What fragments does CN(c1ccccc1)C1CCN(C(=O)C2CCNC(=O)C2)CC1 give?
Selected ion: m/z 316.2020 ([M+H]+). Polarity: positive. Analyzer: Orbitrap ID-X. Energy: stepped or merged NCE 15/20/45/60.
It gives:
316.2022 : 1.00 [C18H26N3O2+]
84.0805 : 0.30 [C5H10N+]
55.0540 : 0.14 [C4H7+]
155.0815 : 0.14 [C7H11N2O2+]
109.0758 : 0.12 [C6H9N2+]
126.0548 : 0.10 [C6H8NO2+]
98.0598 : 0.10 [C5H8NO+]
56.0493 : 0.08 [C3H6N+]
209.1288 : 0.07 [C11H17N2O2+]
135.0915 : 0.06 [C8H11N2+]
181.0974 : 0.04 [C9H13N2O2+]
191.1543 : 0.03 [C12H19N2+]
